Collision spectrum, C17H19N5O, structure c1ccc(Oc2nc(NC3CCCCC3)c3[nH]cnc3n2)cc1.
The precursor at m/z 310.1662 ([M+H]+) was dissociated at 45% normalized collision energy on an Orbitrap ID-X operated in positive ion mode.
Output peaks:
310.1674 8 C17H20N5O+
228.0886 100 C11H10N5O+
211.0620 30 C11H7N4O+
185.0824 43 C10H9N4+
183.0667 3 C10H7N4+
135.0300 3 C5H3N4O+
134.0461 15 C5H4N5+
119.0602 2
94.0649 8
83.0853 4 C6H11+
55.0541 11 C4H7+
